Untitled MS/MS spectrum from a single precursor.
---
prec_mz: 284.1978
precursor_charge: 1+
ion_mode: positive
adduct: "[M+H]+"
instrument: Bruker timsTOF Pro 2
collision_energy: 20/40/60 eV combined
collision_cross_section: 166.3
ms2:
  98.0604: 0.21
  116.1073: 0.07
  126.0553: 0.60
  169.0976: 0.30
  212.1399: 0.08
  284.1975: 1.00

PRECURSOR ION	C14H26N3O3+
FORMULA	C14H25N3O3
GROUPS	amide, lactam, tertiary amine, morpholine
SMILES	CN1CC(C(=O)NCCN2CCOCC2(C)C)CC1=O
